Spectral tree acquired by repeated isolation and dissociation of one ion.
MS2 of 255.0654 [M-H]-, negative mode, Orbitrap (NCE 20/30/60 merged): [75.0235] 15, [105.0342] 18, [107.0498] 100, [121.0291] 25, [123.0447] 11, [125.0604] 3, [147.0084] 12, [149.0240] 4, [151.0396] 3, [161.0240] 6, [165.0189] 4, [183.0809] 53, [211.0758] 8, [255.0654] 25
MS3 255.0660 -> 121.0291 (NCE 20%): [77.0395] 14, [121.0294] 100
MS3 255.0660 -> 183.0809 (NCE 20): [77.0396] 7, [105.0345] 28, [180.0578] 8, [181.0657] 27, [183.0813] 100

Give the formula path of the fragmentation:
C15H11O4- -(C8H6O2)-> C7H5O2-
C15H11O4- -(C2O3)-> C13H11O-
1. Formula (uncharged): C15H12O4
2. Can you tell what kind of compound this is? Benzenoids > Benzene and substituted derivatives > Benzoic acids and derivatives
3. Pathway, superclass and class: Shikimates and Phenylpropanoids; Phenolic acids (C6-C1)
4. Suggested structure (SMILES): O=C(O)c1ccccc1C(=O)OCc1ccccc1
5. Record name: Monobenzyl phthalate
6. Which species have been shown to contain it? Nicotiana tabacum
